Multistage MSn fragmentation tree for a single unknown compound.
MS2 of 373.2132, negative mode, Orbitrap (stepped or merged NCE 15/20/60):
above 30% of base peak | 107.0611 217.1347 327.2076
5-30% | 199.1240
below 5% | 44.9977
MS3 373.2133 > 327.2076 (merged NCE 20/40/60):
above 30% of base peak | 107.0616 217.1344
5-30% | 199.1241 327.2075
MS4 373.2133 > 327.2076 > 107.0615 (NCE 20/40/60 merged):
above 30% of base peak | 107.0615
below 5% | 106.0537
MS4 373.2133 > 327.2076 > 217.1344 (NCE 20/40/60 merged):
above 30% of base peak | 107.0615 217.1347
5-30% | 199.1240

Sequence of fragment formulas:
C21H29N2O4- -(CH2O2)-> C20H27N2O2- -(C14H20O2)-> C6H7N2-
C21H29N2O4- -(CH2O2)-> C20H27N2O2- -(C7H10O)-> C13H17N2O-
How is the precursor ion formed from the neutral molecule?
[M+HCOO]-
State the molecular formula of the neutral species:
C20H28N2O2
Annotation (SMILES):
N(C(=O)C1CCCCC1)c1ccccc1NC(=O)C1CCCCC1
